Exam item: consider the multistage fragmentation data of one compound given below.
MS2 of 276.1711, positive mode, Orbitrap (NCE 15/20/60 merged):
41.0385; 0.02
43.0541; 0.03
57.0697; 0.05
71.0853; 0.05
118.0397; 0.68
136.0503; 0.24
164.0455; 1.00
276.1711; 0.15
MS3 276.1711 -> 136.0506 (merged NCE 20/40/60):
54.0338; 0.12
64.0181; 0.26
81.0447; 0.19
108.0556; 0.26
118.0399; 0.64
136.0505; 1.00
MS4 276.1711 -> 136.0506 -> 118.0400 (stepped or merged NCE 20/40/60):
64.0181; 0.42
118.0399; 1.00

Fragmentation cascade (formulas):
C15H22N3O2+ -(C9H16O)-> C6H6N3O+ -(H2O)-> C6H4N3+
How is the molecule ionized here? [M+H]+. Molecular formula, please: C15H21N3O2. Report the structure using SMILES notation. C(OC(=O)c1ncnc2[nH]ccc12)C(CC)CCCC.
